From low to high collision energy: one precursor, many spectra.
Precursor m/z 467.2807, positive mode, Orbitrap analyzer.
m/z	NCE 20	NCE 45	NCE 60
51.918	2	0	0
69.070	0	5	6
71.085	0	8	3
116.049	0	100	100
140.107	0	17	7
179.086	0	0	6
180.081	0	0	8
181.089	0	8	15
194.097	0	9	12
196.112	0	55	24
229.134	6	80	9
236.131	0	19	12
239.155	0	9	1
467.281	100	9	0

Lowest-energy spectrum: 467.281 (C30H35N4O+) on top. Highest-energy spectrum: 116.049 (C8H6N+) on top.
Adduct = [M+H]+
Fragments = 236.131 C16H16N2+; 229.134 C14H17N2O+; 196.112 C14H14N+; 194.097 C14H12N+; 181.089 C13H11N+; 140.107 C8H14NO+; 116.049 C8H6N+
Formula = C30H34N4O
Class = Diazinanes / Piperazines
Name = 4-(1,1'-Biphenyl)-2-yl-N-((4-cyanophenyl)methyl)-1-piperazinehexanamide
Smiles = N#Cc1ccc(CNC(=O)CCCCCN2CCN(c3ccccc3-c3ccccc3)CC2)cc1
